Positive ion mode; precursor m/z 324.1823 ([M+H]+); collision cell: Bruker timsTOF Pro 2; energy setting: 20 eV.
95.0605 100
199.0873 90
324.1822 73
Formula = C18H21N5O
Precursor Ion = C18H22N5O+
Fragments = 199.0873 C12H11N2O+; 95.0605 C5H7N2+
Smiles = Cc1cc(C)n(-c2ccc(C(=O)N(C)Cc3nccn3C)cc2)n1
